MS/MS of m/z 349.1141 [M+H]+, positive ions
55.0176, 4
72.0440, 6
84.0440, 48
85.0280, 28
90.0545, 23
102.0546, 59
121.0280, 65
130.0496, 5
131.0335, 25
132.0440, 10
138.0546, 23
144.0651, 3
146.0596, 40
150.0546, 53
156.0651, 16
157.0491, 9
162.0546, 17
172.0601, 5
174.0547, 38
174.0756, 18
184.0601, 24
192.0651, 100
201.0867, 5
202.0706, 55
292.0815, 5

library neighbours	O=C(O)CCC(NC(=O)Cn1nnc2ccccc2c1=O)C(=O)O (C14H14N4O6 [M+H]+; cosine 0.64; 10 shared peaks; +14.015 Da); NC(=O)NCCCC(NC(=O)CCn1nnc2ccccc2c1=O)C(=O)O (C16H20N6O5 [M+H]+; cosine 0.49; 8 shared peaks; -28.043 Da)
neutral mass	348.1070
formula	C15H16N4O6
rdbe	10
smiles	O=C(O)CCC(NC(=O)CCn1nnc2ccccc2c1=O)C(=O)O
instrument	Orbitrap ID-X
collision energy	NCE 20
